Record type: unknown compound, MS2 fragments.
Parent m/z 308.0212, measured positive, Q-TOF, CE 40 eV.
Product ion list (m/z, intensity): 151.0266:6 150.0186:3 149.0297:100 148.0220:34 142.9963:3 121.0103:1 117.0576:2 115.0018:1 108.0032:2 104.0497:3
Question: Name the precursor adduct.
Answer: [M+H]+
Question: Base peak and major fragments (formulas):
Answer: 149.0297 C8H7NS+; 148.0220 C8H6NS+; 142.9963 C6H4FOS+
Question: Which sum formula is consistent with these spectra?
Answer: C14H10FNO2S2
Question: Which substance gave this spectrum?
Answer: 2-[(4-fluorobenzenesulfonyl)methyl]-1,3-benzothiazole
Question: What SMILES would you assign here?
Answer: O=S(=O)(Cc1nc2ccccc2s1)c1ccc(F)cc1
